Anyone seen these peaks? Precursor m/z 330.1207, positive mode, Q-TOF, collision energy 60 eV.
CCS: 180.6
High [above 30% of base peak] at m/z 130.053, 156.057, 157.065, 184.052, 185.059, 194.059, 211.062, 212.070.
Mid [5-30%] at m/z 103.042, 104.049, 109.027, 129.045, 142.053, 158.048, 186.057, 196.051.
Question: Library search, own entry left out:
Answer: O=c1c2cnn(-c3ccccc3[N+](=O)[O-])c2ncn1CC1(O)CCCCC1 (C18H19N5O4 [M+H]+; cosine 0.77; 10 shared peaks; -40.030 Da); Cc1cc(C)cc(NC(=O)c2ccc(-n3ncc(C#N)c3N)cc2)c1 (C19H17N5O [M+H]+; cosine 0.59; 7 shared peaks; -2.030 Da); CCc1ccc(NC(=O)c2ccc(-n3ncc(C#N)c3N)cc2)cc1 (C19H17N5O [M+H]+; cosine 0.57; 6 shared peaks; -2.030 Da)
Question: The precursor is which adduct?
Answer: [M+H]+
Question: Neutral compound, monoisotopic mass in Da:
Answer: 329.1124
Question: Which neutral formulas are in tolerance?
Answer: C12H22ClF2N3OS (-1.8 ppm), C15H15N5O4 (+3.1 ppm), C15H16ClN7 (-6.5 ppm); 54 CHNOPSFCl formulas within 10 ppm
Question: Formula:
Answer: C15H15N5O4
Question: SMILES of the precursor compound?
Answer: CCC(O)Cn1cnc2c(cnn2-c2ccc([N+](=O)[O-])cc2)c1=O
